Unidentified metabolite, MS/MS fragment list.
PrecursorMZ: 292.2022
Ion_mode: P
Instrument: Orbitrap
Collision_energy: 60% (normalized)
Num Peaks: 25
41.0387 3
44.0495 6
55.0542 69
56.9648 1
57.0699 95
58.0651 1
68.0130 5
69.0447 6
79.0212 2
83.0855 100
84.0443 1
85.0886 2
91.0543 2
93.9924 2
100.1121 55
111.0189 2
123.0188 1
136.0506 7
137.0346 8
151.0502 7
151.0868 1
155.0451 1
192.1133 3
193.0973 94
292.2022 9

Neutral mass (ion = [M+H]+): 292.2022 - 1.0073 = 291.1949 Da.
With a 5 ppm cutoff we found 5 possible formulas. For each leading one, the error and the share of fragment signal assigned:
C16H25N3O2 +0.8 ppm, 99%
C9H25N9S -1.5 ppm, 71%
C13H26FN3O3 -3.1 ppm, 71%
C11H26ClN7 +3.8 ppm, 72%
m/z 68.0130 unexplained by C11H26ClN7; explained by C16H25N3O2 as C3H2NO+.
Since C16H25N3O2 explains more fragment intensity than any rival, it was chosen (+0.8 ppm, RDBE 6).
Candidate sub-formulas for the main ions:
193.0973 C10H13N2O2+, loss of C6H13N
100.1121 C6H14N+, loss of C10H12N2O2
83.0855 C6H11+, loss of C10H15N3O2
57.0699 C4H9+, loss of C12H17N3O2; butyl cation
55.0542 C4H7+, loss of C12H19N3O2
Our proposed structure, N#CC(C1=NC(C(C)(C)C)CO1)C1=NC(C(C)(C)C)CO1, matches the formula C16H25N3O2.
